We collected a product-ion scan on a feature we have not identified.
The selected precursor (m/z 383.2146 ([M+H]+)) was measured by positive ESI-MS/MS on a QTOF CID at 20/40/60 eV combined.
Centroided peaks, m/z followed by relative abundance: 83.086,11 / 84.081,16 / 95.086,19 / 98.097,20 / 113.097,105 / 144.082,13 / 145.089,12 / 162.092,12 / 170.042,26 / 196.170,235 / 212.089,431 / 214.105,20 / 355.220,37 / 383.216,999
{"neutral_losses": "CO (carbon monoxide) to 355.220", "formula": "C20H28F2N2O3", "smiles": "CN(CCC1CCOCC1)C1CCCN(c2ccc(OC(F)F)cc2)C1=O"}
